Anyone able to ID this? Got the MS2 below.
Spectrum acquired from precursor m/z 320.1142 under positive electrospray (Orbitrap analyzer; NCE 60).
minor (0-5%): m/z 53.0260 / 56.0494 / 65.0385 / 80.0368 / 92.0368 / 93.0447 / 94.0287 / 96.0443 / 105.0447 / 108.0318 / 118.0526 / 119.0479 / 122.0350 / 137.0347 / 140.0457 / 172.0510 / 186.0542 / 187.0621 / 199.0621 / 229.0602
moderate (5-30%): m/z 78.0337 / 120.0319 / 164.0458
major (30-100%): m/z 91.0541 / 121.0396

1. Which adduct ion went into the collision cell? [M+H]+
2. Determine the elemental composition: C17H13N5O2
3. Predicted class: Ethers
4. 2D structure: O=c1nc(Oc2cnn(Cc3ccccc3)c2)[nH]c2cnccc12
